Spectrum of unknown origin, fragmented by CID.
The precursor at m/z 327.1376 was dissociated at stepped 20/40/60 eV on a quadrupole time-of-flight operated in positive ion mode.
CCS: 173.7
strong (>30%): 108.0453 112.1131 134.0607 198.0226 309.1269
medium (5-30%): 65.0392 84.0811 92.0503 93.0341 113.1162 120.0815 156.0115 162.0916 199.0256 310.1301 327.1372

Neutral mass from [M+H]+: 327.1376 - 1.0073 = 326.1303 Da.
Against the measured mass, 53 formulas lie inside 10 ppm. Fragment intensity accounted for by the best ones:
C13H16F2N6O2 +0.1 ppm, 72%
C15H22N2O4S +0.9 ppm, 72%
C14H20FN4O2P -1.4 ppm, 72%
C15H20ClFN4O -2.0 ppm, 71%
C16H15FN6O +3.6 ppm, 72%
Candidates C15H22N2O4S and C13H16F2N6O2 explain the spectrum equally; C15H22N2O4S is correct (+0.9 ppm, RDBE 6).
Fragment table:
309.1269 C15H21N2O3S+, loss of water (H2O)
198.0226 C8H8NO3S+, loss of C7H15NO
134.0607 C8H8NO+, loss of C7H15NO3S
112.1131 C7H14N+, loss of C8H9NO4S
84.0811 C5H10N+, loss of C10H13NO4S; tetrahydropyridinium (piperidine type)
Annotation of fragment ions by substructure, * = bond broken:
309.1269 *C(C)C1CCCCN1S(=O)(=O)c1ccc(NC(C)=O)cc1
198.0226 *S(=O)(=O)c1ccc(NC(C)=O)cc1
134.0607 *c1ccc(NC(C)=O)cc1
112.1131 *C(C)C1CCCCN1*
Here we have N-(4-{[2-(1-hydroxyethyl)piperidin-1-yl]sulfonyl}phenyl)acetamide, C15H22N2O4S, whose SMILES is CC(=O)Nc1ccc(S(=O)(=O)N2CCCCC2C(C)O)cc1.
